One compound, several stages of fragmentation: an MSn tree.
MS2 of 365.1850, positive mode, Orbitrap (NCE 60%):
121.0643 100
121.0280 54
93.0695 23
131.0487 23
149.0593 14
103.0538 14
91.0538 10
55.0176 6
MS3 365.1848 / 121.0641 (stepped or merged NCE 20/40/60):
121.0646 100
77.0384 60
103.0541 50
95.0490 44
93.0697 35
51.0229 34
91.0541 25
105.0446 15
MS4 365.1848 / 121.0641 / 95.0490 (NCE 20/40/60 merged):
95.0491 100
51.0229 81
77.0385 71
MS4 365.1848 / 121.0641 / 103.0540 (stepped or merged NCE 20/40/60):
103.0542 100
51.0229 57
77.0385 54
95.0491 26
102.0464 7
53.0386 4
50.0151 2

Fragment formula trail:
C22H25N2O3+, minus C14H16N2O2 gives C8H9O+, minus C2H2 gives C6H7O+
C22H25N2O3+, minus C14H16N2O2 gives C8H9O+, minus H2O gives C8H7+
Adduct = [M+H]+
Formula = C22H24N2O3
Smiles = CCOc1ccccc1C(=O)Nc1ccc2c(c1)CCCN2C(=O)C1CC1
